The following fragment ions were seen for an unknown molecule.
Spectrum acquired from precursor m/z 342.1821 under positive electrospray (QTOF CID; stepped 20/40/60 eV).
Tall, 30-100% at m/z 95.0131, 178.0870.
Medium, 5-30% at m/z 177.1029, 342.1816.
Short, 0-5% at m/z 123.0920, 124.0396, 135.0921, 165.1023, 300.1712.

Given [M+H]+, one obtains M = 342.1821 - 1.0073 = 341.1748 Da.
41 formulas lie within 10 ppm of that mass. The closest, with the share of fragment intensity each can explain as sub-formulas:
C16H24FN3O4 -0.8 ppm, 100%
C19H23N3O3 +2.6 ppm, 100%
C14H24ClN7O +5.1 ppm, 100%
C13H24N7O2P +5.6 ppm, 100%
C12H20FN9O2 +7.1 ppm, 100%
Parsimony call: C19H23N3O3 (+2.6 ppm, RDBE 10) beats C16H24FN3O4, which covers the fragments equally but needs more heteroatom kinds.
Main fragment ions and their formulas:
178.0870 C10H12NO2+, loss of C9H12N2O
177.1029 C10H13N2O+, loss of C9H11NO2
124.0396 C6H6NO2+, loss of C13H18N2O
95.0131 C5H3O2+, loss of C14H21N3O
Here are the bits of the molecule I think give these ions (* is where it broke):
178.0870 *C1CCN(C(=O)c2ccoc2)CC1
177.1029 *C(*)Nc1ccc(C)c(NC(C)=O)c1
95.0131 *C(=O)c1ccoc1
Candidate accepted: CC(=O)Nc1cc(NC2CCN(C(=O)c3ccoc3)CC2)ccc1C, C19H23N3O3.
Closely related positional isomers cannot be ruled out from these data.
